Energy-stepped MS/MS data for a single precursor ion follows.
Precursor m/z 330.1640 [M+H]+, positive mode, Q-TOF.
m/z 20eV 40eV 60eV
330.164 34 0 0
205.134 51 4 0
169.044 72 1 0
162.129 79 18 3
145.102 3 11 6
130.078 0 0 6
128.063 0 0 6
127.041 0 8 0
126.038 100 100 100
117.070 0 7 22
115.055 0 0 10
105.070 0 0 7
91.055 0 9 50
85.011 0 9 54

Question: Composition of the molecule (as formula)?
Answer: C18H23N3OS
Question: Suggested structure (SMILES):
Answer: Cc1nc(C(C)NC(=O)N2CCC(Cc3ccccc3)C2)cs1
